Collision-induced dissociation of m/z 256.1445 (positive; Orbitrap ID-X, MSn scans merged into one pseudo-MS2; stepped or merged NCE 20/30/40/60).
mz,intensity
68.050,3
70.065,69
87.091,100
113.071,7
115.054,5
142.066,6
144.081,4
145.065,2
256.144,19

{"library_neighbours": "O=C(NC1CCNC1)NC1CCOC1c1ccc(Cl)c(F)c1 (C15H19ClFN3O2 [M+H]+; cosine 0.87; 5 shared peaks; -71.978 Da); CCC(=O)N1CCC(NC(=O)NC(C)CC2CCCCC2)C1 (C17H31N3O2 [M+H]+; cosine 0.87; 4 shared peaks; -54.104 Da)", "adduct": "[M+H]+", "formula": "C15H17N3O", "fragments": "113.071 C5H9N2O+; 87.091 C4H11N2+; 70.065 C4H8N+", "smiles": "O=C(Nc1cccc2ccccc12)NC1CCNC1"}
